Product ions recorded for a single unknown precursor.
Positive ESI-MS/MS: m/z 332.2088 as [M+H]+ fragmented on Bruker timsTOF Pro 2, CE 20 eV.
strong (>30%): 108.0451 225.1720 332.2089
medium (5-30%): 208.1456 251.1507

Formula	C17H25N5O2
Smiles	Cc1c[nH]cc1C(=O)NC1CCCCC1Cc1nn(C)c(=O)n1C
